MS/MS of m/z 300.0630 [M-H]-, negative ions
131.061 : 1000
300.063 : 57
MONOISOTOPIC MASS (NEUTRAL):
301.0707
Formula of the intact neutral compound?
C15H15N3S2
Annotated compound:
(2',4'-Dimethyl-[4,5']bithiazolyl-2-yl)-p-tolyl-amine
Top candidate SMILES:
Cc1ccc(Nc2nc(-c3sc(C)nc3C)cs2)cc1
MS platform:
Orbitrap ID-X
Collision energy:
NCE 45%
